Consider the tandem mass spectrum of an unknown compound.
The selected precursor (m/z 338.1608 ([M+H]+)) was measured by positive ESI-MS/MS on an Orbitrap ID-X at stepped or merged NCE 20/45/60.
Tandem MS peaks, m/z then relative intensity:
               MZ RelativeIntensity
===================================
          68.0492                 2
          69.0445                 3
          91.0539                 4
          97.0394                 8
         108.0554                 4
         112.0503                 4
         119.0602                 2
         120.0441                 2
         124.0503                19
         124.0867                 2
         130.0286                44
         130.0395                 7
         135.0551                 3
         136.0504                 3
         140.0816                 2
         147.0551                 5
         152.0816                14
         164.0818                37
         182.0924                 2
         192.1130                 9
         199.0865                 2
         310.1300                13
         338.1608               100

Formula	C18H19N5O2
Groups	amide; aniline nitrogen; nitrile; benzene ring; pyrrolidine
Smiles	CCOc1nccnc1N1CCC(NC(=O)c2ccc(C#N)cc2)C1
Name	4-CYANO-N-[1-(3-ETHOXYPYRAZIN-2-YL)PYRROLIDIN-3-YL]BENZAMIDE
